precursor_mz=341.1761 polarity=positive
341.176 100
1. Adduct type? [M+H]+
2. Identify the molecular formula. C22H20N4
3. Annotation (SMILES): CCN(CC)c1cc(-c2ccccc2)c(C#N)c2nc3ccccc3n12
4. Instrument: Orbitrap ID-X
5. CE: 20% (normalized)
